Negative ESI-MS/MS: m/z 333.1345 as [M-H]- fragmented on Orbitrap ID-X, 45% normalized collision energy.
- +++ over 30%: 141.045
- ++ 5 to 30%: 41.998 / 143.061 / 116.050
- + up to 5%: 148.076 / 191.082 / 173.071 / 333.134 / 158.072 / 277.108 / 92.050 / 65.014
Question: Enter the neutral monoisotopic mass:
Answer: 334.1430
Question: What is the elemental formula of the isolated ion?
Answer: C19H17N4O2-
Question: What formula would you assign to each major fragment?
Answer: 191.082 C10H11N2O2-, 148.076 C9H10NO-, 143.061 C9H7N2-, 141.045 C9H5N2-, 116.050 C8H6N-, 41.998 CNO-
Question: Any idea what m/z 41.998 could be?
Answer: CNO-
Question: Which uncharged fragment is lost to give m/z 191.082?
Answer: C9H6N2
Question: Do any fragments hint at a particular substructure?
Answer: 41.998 = cyanate
Question: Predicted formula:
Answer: C19H18N4O2
Question: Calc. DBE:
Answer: 13
Question: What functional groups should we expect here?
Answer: amide; benzene ring; indole
Question: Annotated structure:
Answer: CCC(=O)Nc1ccc(C(=O)NN=Cc2c[nH]c3ccccc23)cc1
